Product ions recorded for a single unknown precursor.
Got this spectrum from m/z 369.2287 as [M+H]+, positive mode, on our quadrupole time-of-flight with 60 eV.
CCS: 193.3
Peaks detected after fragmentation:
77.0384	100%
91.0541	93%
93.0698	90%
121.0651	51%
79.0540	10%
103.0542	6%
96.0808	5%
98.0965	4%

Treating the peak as [M+H]+ leaves a neutral of 369.2287 - 1.0073 = 368.2214 Da.
Accurate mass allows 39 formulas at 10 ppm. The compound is C21H28N4O2 (+0.5 ppm, 10 rings plus double bonds).
Main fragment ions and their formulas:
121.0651 C8H9O+, loss of C13H20N4O
93.0698 C7H9+, loss of C14H20N4O2
91.0541 C7H7+, loss of C14H22N4O2; benzyl/tropylium
79.0540 C6H7+, loss of C15H22N4O2
77.0384 C6H5+, loss of C15H24N4O2; phenyl
Likely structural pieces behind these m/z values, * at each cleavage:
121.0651 *Cc1ccc(CO)cc1
79.0540 *c1ccc(*)cc1
77.0384 *c1ccc(*)cc1
Structure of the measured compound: N-(1-{[4-(hydroxymethyl)phenyl]methyl}azepan-4-yl)-N-[(pyrimidin-5-yl)methyl]acetamide, C21H28N4O2, CC(=O)N(Cc1cncnc1)C1CCCN(Cc2ccc(CO)cc2)CC1.
